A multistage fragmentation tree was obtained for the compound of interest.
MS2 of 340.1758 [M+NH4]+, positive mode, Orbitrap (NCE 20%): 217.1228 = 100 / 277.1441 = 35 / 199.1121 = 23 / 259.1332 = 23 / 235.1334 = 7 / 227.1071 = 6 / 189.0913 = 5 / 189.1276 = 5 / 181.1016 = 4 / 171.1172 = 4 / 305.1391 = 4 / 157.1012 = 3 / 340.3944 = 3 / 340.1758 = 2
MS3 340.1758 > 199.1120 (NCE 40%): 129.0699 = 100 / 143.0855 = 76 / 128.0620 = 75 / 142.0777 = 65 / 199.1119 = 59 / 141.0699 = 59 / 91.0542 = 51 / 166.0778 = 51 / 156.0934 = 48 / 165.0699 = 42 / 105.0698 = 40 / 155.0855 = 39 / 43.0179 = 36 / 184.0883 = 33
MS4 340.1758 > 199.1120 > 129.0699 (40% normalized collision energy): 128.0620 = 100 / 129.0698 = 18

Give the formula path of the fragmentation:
C17H26NO6+ -(C3H11NO5)-> C14H15O+ -(C4H6O)-> C10H9+
{"formula": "C17H22O6", "class": "Lipids and lipid-like molecules > Prenol lipids > Terpene lactones", "smiles": "C1(=O)OC2C3C(=C)C(O)CC3C(=C)CCC2C1(O)COC(C)=O", "name": "Solstitialin A 13-acetate"}
